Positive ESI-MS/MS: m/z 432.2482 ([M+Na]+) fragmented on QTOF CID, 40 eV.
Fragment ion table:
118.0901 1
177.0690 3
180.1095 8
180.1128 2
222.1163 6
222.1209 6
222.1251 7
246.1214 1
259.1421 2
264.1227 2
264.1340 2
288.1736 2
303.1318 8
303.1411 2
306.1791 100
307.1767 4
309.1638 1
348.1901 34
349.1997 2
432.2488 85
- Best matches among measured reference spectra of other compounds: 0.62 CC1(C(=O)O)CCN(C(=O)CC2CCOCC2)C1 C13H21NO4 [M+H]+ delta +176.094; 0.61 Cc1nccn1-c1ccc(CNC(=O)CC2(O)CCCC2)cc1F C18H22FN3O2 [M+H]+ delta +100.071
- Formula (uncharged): C21H35N3O5
- Tentative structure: C1C(C(=O)N(C)C)N(C(=O)CC2(O)CCCC2)CCN1C(=O)CC1(O)CCCC1
